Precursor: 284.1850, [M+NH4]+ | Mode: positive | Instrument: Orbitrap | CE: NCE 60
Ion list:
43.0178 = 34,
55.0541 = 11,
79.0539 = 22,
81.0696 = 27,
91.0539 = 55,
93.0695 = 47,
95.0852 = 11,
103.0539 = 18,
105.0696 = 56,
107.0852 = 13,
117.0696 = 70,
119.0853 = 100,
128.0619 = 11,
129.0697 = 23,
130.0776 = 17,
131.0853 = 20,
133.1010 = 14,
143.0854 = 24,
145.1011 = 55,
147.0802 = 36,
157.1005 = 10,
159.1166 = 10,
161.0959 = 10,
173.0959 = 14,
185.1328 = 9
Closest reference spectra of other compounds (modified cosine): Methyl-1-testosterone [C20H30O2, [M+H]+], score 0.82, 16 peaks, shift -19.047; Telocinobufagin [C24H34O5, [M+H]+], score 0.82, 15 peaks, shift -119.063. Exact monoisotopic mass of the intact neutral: 266.1518. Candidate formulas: C10H23ClN4O2 (+0.8 ppm), C15H22O4 (-2.4 ppm), C16H23FS (+2.7 ppm), C8H22N6O2S (-5.0 ppm); 7 CHNOPSFCl formulas within 5 ppm. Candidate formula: C15H22O4. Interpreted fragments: 145.1011 C11H13+; 119.0853 C9H11+; 117.0696 C9H9+; 105.0696 C8H9+; 91.0539 C7H7+. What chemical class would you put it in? Organooxygen compounds / Alcohols and polyols. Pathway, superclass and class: Terpenoids / Sesquiterpenoids / Iphionane sesquiterpenoids. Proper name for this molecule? Cyperanic acid. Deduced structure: C=C(C(=O)O)C1CCC2(C)CCC(O)C2(C(C)=O)C1.
